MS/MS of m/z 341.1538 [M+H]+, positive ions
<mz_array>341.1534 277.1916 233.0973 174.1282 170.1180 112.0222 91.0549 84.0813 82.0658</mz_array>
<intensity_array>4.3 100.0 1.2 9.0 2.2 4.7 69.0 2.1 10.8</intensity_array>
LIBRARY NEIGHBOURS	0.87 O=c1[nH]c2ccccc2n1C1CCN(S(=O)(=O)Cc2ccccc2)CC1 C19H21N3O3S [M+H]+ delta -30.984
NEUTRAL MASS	340.1457
FORMULA	C16H24N2O4S
FRAGMENTS	112.0222 C5H6NS+, 91.0549 C7H7+, 82.0658 C5H8N+
DIAGNOSTIC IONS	91.0549 = benzyl/tropylium, 84.0813 = tetrahydropyridinium (piperidine type)
RDBE	6
SMILES	COC(C)C(=O)NC1CCN(S(=O)(=O)Cc2ccccc2)CC1
NAME	2-methoxy-N-(1-phenylmethanesulfonylpiperidin-4-yl)propanamide
INSTRUMENT	Bruker timsTOF Pro 2
COLLISION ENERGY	20 eV
CCS	175.7
